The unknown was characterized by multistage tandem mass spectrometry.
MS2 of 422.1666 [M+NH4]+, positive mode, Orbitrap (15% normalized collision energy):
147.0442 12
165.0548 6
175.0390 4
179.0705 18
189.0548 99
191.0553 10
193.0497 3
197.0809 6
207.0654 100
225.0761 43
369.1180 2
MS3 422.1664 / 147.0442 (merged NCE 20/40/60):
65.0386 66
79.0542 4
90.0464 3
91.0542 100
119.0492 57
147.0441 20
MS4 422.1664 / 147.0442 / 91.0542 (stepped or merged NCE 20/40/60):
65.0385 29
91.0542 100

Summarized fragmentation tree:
C17H28NO11+, minus C8H21NO9 gives C9H7O2+, minus C2O2 gives C7H7+
Composition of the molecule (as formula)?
C17H24O11
Natural-product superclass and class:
Terpenoids / Monoterpenoids
SMILES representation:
COC(=O)C1=COC(OC2OC(CO)C(O)C(O)C2O)C2C(CO)=CCC12O
So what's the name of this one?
Theviridoside
Best-documented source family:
Apocynaceae
